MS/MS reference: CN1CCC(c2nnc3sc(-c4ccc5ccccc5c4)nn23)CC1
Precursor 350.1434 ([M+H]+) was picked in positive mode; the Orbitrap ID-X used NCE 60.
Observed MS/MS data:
<mz_values>42.034 44.049 67.054 68.049 70.065 79.054 82.065 94.065 95.073 96.080 97.088 108.080 110.096 115.054 123.091 125.107 126.037 154.043 167.060 171.026</mz_values>
<intensity_values>23 29 66 43 62 30 52 83 32 999 23 48 111 150 82 147 40 29 209 62</intensity_values>
